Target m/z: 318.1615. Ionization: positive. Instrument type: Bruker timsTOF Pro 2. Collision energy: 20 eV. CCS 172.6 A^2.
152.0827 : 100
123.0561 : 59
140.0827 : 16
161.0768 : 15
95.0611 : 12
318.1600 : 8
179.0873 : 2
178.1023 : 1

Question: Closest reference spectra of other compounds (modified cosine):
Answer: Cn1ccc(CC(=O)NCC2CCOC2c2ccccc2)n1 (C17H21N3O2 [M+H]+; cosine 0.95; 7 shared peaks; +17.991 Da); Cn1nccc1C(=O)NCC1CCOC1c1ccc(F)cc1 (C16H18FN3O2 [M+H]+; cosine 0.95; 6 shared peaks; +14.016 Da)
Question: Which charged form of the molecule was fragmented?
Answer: [M+H]+
Question: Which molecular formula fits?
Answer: C17H20FN3O2
Question: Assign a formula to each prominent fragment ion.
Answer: 161.0768 C11H10F+
Question: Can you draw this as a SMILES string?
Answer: Cc1cc(CC(=O)NCC2CCOC2c2ccc(F)cc2)n[nH]1
